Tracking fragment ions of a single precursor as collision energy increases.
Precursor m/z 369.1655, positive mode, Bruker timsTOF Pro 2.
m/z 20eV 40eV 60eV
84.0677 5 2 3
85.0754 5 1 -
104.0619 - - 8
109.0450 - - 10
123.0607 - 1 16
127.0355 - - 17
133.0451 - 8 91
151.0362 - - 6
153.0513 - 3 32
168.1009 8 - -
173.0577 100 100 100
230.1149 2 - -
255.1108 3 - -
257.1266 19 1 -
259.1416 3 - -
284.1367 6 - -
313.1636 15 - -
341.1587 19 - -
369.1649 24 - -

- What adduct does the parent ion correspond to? [M+H]+
- What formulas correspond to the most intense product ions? 257.1266 C13H16F3N2+, 153.0513 C9H7F2+, 133.0451 C9H6F+, 127.0355 C7H5F2+, 123.0607 C8H8F+
- Formula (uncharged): C16H19F3N6O
- Structural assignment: Cc1cc(C(F)(F)F)ccc1CN1CCN(C(=O)Cn2cnnn2)CC1
